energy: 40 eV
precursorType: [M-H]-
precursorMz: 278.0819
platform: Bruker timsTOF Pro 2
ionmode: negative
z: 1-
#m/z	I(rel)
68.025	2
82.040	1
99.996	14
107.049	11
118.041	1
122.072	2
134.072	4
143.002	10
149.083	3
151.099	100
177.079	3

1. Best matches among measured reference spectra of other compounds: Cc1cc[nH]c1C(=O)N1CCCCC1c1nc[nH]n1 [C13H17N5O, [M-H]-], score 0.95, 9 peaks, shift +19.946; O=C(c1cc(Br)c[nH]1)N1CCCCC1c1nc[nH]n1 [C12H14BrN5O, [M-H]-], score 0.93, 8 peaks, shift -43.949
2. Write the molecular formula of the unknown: C12H14ClN5O
3. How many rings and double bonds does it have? 8
4. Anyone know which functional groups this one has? amide; piperidine; aryl chloride
5. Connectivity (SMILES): O=C(c1cc(Cl)c[nH]1)N1CCCCC1c1nc[nH]n1
